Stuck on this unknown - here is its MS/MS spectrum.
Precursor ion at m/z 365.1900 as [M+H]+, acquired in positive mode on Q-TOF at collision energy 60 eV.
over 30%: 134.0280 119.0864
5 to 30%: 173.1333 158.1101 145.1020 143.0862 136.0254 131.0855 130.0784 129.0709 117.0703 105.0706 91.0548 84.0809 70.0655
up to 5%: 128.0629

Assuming [M+H]+, what neutral mass results? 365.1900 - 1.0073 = 364.1827 Da.
Taking C19H28N2O3S from the 57 candidates at 10 ppm (+1.8 ppm error, RDBE 7).
Here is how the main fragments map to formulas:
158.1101 C12H14+, loss of C7H15N2O3S
145.1020 C11H13+, loss of C8H16N2O3S
143.0862 C11H11+, loss of C8H18N2O3S
134.0280 C4H8NO2S+, loss of C15H21NO
119.0864 C9H11+, loss of C10H18N2O3S
91.0548 C7H7+, loss of C12H22N2O3S; benzyl/tropylium
70.0655 C4H8N+, loss of C15H21NO3S
Which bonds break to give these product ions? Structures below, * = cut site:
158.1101 *CCCC(*)c1cccc(C)c1C
145.1020 *CCC(*)c1cccc(C)c1C
143.0862 *CCC(*)c1cccc(C)c1C
134.0280 *CN1CCCS1(=O)=O
These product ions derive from Cc1cccc(C2CCCCN2C(=O)CCN2CCCS2(=O)=O)c1C, molecular formula C19H28N2O3S.
